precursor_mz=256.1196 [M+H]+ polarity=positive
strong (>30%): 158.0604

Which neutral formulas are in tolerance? C13H13N5O (+1.2 ppm), C10H22FNOS2 (-1.4 ppm), C13H21NS2 (+3.1 ppm), C9H21NO5S (-6.7 ppm); 14 CHNOPSFCl formulas within 10 ppm. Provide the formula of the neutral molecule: C13H13N5O. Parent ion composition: C13H14N5O+. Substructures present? amide; benzene ring; indole. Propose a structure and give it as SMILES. Cn1cnnc1NC(=O)c1cn(C)c2ccccc12. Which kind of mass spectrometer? Bruker timsTOF Pro 2. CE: 20 eV. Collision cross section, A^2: 156.1.
